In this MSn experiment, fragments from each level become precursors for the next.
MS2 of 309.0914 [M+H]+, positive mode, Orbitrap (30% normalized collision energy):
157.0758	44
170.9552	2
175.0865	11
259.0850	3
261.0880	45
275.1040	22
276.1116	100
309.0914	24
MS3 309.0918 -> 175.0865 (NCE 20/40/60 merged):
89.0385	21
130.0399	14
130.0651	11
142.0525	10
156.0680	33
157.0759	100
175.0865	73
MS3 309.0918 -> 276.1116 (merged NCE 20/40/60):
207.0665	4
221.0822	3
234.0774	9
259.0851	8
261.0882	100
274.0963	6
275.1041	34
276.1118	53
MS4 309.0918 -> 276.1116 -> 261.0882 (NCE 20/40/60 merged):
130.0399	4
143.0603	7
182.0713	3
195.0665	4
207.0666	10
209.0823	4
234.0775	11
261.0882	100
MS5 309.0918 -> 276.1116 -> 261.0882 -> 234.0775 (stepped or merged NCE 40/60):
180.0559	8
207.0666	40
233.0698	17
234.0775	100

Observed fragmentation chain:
C15H13N6S+ -(HS)-> C15H12N6+ -(CH3)-> C14H9N6+ -(CHN)-> C13H8N5+
{"formula": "C15H12N6S", "smiles": "Cc1nc2ccccc2nc1CSc1ncnc2nc[nH]c12"}
